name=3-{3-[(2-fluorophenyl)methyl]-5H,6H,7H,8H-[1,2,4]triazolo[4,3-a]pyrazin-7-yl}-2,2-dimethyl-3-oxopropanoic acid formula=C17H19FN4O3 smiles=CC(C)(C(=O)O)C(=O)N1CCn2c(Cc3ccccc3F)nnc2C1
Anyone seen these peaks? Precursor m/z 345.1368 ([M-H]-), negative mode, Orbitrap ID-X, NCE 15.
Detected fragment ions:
{"mz": [112.0766,229.0892,231.1047,273.1166,281.1404,301.1469], "int": [5,11,5,2,3,100], "label": ["C6H10NO-","C12H10FN4-","C12H12FN4-","C14H14FN4O-","C16H17N4O-","C16H18FN4O-"]}
